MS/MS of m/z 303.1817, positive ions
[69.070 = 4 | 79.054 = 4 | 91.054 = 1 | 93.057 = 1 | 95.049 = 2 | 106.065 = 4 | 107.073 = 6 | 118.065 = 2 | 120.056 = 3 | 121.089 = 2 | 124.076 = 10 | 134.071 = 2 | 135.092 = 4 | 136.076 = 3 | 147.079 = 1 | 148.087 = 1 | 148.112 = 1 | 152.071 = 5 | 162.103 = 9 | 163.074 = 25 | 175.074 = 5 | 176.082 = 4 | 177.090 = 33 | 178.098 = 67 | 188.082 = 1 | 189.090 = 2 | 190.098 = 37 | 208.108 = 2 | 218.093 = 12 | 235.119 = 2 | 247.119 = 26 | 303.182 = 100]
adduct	[M+H]+
candidate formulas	C8H24ClFN8O (-0.5 ppm), C16H22N4O2 (+0.5 ppm), C13H26ClF3N2 (+2.5 ppm), C11H25F3N4S (-2.6 ppm), C15H26O6 (+4.9 ppm); 11 CHNOPSFCl formulas within 5 ppm
formula	C16H22N4O2
precursor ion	C16H23N4O2+
fragments	247.119 C12H15N4O2+, 190.098 C10H12N3O+, 178.098 C9H12N3O+, 177.090 C9H11N3O+, 163.074 C8H9N3O+
smiles	Cc1cc(C)c2c(OCC(=O)N3CCC3(C)C)nn(C)c2n1
instrument	Orbitrap ID-X, MSn scans merged into one pseudo-MS2
collision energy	NCE 20/40/45/60 merged
